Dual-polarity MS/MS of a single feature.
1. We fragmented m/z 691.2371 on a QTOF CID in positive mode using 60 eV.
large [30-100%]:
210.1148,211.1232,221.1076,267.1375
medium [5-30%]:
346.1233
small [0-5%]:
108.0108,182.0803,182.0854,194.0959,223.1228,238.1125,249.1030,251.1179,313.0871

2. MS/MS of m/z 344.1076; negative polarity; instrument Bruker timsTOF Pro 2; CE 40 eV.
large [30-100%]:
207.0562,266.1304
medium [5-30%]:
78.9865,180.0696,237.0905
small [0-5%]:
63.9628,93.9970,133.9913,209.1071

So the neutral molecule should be 345.1149 from 691.2371 as [2M+H]+, 345.1149 from 344.1076 as [M-H]-.
FORMULA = C17H19N3O3S
FRAGMENTS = from the [2M+H]+ precursor, 223.1228 C15H15N2+, 221.1076 C15H13N2+, 211.1232 C14H15N2+, 108.0108 C2H6NO2S+
SMILES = CCn1c2ccccc2c2cc(NC(=O)CNS(C)(=O)=O)ccc21
